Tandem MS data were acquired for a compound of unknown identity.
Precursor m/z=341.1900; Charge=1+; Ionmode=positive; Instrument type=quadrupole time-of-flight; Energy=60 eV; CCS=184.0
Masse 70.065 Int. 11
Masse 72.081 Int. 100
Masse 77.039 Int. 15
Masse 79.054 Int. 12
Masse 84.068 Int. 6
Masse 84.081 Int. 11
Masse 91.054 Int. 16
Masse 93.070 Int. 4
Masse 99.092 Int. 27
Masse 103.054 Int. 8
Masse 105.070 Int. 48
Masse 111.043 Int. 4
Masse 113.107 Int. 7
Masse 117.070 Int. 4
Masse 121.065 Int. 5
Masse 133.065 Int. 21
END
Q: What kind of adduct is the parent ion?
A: [M+H]+
Q: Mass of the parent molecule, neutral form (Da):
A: 340.1821
Q: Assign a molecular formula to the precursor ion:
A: C17H29N2O3S+
Q: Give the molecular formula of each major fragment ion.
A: 105.070 C8H9+; 99.092 C5H11N2+; 72.081 C4H10N+
Q: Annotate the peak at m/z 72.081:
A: C4H10N+
Q: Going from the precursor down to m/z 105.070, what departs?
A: C9H20N2O3S
Q: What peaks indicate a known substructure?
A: 91.054 = benzyl/tropylium, 77.039 = phenyl
Q: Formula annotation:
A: C17H28N2O3S
Q: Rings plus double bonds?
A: 5
Q: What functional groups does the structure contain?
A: methoxy, tertiary amine, sulfonamide, benzene ring, piperazine
Q: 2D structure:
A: CCN1CCN(S(=O)(=O)c2cc(C(C)C)c(C)cc2OC)CC1
